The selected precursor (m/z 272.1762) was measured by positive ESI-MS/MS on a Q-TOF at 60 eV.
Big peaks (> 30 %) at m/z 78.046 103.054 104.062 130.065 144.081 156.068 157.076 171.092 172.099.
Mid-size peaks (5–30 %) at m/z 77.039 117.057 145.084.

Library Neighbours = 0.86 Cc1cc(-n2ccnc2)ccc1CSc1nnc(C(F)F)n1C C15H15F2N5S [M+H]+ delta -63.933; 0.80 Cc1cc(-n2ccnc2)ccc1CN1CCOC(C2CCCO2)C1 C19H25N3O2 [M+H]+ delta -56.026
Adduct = [M+H]+
Candidate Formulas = C8H23ClFN7 (+0.6 ppm), C16H21N3O (+1.7 ppm), C15H26ClNO (-5.0 ppm), C9H18FN9 (+7.4 ppm); 8 CHNOPSFCl formulas within 10 ppm
Formula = C16H21N3O
Fragments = 172.099 C11H12N2+; 171.092 C11H11N2+; 103.054 C8H7+
Smiles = Cc1cc(-n2ccnc2)ccc1CN1CCOC(C)C1
Name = 4-{[4-(1H-imidazol-1-yl)-2-methylphenyl]methyl}-2-methylmorpholine
